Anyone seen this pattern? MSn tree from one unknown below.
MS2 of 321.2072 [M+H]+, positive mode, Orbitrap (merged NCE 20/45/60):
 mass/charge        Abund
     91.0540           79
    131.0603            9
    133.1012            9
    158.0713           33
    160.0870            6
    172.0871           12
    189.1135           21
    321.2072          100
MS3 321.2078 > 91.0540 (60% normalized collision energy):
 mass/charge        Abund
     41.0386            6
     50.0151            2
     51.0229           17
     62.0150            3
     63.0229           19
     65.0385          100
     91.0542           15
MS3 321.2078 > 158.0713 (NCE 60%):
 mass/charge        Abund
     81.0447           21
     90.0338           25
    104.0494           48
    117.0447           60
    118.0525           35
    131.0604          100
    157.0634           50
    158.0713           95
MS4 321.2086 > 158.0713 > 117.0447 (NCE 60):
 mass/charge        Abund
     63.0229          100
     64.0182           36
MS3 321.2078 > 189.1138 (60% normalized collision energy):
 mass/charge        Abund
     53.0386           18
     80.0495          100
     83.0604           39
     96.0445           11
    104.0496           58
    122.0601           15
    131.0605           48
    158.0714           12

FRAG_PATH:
C20H25N4+ -(C13H18N4)-> C7H7+
C20H25N4+ -(C11H17N)-> C9H8N3+ -(C2H3N)-> C7H5N2+
C20H25N4+ -(C10H12)-> C10H13N4+
What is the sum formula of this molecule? C20H24N4. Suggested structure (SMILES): Cc1nccn1-c1ncccc1CNC(c1ccccc1)C(C)C.
